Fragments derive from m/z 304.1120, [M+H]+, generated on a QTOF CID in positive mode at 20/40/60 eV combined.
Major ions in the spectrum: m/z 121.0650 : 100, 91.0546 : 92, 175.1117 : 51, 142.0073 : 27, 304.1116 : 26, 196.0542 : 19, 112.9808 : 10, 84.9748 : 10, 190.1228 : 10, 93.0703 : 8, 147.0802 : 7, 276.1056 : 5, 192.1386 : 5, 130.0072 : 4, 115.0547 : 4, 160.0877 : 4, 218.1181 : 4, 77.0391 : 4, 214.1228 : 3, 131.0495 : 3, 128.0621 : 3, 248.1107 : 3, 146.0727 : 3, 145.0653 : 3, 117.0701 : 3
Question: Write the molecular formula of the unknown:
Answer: C15H17N3O2S
Question: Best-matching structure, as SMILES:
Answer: COc1ccccc1CC1CCCN1C(=O)c1csnn1
Question: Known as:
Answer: 4-{2-[(2-methoxyphenyl)methyl]pyrrolidine-1-carbonyl}-1,2,3-thiadiazole
